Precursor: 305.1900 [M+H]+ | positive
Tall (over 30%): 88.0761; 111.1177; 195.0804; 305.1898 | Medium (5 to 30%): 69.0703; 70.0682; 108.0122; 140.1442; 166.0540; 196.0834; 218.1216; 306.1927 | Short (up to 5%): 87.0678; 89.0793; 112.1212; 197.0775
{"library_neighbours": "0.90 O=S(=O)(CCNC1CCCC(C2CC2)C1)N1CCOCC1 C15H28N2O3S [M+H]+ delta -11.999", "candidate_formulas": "C14H28N2O3S (+2.2 ppm), C15H21FN6 (+5.1 ppm), C12H25FN6S (-6.0 ppm), C16H29ClO3 (+7.2 ppm); 14 CHNOPSFCl formulas within 10 ppm", "formula": "C14H28N2O3S", "fragments": "218.1216 C10H20NO2S+; 197.0775 C9H13N2OS+; 166.0540 C5H12NO3S+; 140.1442 C9H18N+; 111.1177 C8H15+; 108.0122 C2H6NO2S+; 88.0761 C4H10NO+; 69.0703 C5H9+", "neutral_losses": "C4H9NO (morpholine) to 218.1216", "smiles": "CC1CCCC(NCCS(=O)(=O)N2CCOCC2)C1C", "instrument": "Bruker timsTOF Pro 2", "collision_energy": "stepped 20/40/60 eV", "ccs": "173.5"}
